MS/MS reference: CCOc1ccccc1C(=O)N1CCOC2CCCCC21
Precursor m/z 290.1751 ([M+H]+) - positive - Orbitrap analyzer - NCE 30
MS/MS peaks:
m/z | Intensity | annotation
121.0280 | 32 | C7H5O2+
121.0643 | 480 | C8H9O+
131.0487 | 57 | C9H7O+
149.0592 | 999 | C9H9O2+
290.1749 | 31 | C17H24NO3+
